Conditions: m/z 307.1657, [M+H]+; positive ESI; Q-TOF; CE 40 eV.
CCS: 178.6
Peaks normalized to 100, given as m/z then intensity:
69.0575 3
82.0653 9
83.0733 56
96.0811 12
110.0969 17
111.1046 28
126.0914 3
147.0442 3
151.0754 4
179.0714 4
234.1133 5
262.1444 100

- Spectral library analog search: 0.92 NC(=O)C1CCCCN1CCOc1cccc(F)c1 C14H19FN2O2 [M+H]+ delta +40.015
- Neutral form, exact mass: 306.1580
- Proposed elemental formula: C16H22N2O4
- Annotate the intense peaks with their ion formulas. 262.1444 C15H20NO3+; 234.1133 C13H16NO3+; 179.0714 C10H11O3+; 111.1046 C7H13N+; 110.0969 C7H12N+; 96.0811 C6H10N+; 83.0733 C5H9N+; 82.0653 C5H8N+
- Structure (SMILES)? C1(C(N)=O)CCCCN1CCOc1ccc(C(=O)OC)cc1
